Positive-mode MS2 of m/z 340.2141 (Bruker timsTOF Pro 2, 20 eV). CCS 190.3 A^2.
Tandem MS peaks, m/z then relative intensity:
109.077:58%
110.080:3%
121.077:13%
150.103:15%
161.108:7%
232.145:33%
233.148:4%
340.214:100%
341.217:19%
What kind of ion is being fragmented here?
[M+H]+
Write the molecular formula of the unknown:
C19H25N5O
Does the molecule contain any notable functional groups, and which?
amide; tertiary amine; aniline nitrogen; benzene ring; piperazine; imidazole
SMILES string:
C1CN(CC(=O)N2CCN(c3ccccc3)CC2)Cc2ncn(C)c21
